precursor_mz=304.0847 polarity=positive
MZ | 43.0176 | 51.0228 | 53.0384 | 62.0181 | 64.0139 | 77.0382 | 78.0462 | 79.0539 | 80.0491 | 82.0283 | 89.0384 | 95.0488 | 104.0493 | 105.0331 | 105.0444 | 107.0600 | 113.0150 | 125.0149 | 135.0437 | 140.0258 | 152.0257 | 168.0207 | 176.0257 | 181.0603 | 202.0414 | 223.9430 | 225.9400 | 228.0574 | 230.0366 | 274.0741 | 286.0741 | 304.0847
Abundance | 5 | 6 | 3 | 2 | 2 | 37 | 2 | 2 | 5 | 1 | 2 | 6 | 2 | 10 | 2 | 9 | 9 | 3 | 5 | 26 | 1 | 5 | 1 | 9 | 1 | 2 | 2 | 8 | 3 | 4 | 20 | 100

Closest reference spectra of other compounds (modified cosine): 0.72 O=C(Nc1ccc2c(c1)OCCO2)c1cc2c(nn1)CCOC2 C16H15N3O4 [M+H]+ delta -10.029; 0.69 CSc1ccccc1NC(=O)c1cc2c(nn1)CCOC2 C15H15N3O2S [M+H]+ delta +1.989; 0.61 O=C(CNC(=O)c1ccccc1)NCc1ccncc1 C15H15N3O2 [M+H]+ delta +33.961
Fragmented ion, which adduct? [M+H]+
MolecularFormula: C15H14ClN3O2
What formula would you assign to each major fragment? 286.0741 C15H13ClN3O+; 140.0258 C7H7ClN+; 113.0150 C6H6Cl+; 107.0600 C6H7N2+; 77.0382 C6H5+
Do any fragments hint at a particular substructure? 125.0149 = chlorobenzyl; 77.0382 = phenyl
Q: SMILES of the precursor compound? c1(Cl)cc(C)ccc1NC(=O)c1cc2c(nn1)CCOC2
Instrument: Orbitrap ID-X, MSn scans merged into one pseudo-MS2
Which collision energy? merged NCE 20/40/45/60
